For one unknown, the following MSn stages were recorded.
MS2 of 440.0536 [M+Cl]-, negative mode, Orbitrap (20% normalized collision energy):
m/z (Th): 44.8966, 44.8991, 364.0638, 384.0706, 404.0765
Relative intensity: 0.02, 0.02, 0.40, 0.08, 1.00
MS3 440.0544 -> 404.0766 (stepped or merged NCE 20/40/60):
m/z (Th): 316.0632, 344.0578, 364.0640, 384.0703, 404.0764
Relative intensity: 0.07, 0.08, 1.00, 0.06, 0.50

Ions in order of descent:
C20H15Cl2F3N3O- -(ClH)-> C20H14ClF3N3O-
Question: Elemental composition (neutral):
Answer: C20H15ClF3N3O
Question: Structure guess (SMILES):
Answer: c1c(Cl)ccc2c1C(c1ccc(C#N)cc1)(C1CC1)N(CC(F)(F)F)C(=O)N2
